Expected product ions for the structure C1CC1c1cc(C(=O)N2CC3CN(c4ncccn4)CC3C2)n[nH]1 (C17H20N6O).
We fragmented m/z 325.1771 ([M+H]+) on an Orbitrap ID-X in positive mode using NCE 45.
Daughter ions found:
> 30 %: m/z 153.066 191.129 [C10H15N4+]
5–30 %: m/z 44.049 [C2H6N+] 95.049 [C6H7O+] 122.071 [C6H8N3+] 135.055 [C7H7N2O+] 146.071 [C8H8N3+]
≤ 5 %: m/z 68.049 [C4H6N+] 105.044 [C6H5N2+] 121.076 [C7H9N2+] 159.091 [C10H11N2+] 189.113 [C10H13N4+] 205.108 [C10H13N4O+] 325.176 [C17H21N6O+]
